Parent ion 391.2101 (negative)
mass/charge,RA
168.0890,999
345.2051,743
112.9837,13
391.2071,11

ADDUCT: [M+HCOO]-
CANDIDATE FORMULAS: C17H26N6O2 (+0.5 ppm), C14H30ClF3N4 (+2.3 ppm), C12H26F4N6O (+4.3 ppm), C15H31N4O3P (-4.3 ppm), C12H24F2N10 (-10.0 ppm); 26 CHNOPSFCl formulas within 10 ppm
FORMULA: C17H26N6O2
FRAGMENTS: 345.2051 C17H25N6O2-, 168.0890 C6H10N5O-
SMILES: COc1cccc(C(CNC(=O)NC(C)c2nncn2C)N(C)C)c1
NAME: 1-[2-(dimethylamino)-2-(3-methoxyphenyl)ethyl]-3-[1-(4-methyl-4H-1,2,4-triazol-3-yl)ethyl]urea
INSTRUMENT: Bruker timsTOF Pro 2
COLLISION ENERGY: stepped 20/40 eV
CCS: 193.3
